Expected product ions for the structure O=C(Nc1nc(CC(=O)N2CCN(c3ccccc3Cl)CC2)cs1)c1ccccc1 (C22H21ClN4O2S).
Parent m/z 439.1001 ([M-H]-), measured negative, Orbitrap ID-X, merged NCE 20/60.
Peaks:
dominant:
145.0403 439.0999
intermediate:
137.9890 243.0233
minor:
57.9752 83.0247
